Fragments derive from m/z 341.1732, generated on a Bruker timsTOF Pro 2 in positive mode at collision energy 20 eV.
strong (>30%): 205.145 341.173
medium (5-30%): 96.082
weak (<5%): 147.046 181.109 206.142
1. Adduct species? [M+H]+
2. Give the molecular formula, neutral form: C17H20N6O2
3. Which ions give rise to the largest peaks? 205.145 C11H17N4+; 96.082 C6H10N+
4. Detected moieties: tertiary amine; piperidine; furan
5. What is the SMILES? c1coc(-c2noc(CN3CCC(c4nnc5n4CCC5)CC3)n2)c1
6. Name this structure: 1-{[3-(furan-2-yl)-1,2,4-oxadiazol-5-yl]methyl}-4-{5H,6H,7H-pyrrolo[2,1-c][1,2,4]triazol-3-yl}piperidine
